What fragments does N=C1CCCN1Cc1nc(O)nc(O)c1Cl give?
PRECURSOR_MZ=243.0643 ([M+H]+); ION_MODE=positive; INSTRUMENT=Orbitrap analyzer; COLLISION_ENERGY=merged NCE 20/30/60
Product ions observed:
Small peaks [below 5%]: 52.018 [C3H2N+],87.995,95.024 [C4H3N2O+],97.076 [C5H9N2+],104.026,129.969 [C4HClNO2+],131.001 [C4H4ClN2O+],146.996 [C4H4ClN2O2+]
Mid-size peaks [5-30%]: 68.049 [C4H6N+],119.060,162.066 [C8H8N3O+],201.043 [C8H10ClN2O2+],226.038 [C9H9ClN3O2+],243.064 [C9H12ClN4O2+]
Big peaks [above 30% of base peak]: 155.037,183.032 [C8H8ClN2O+]
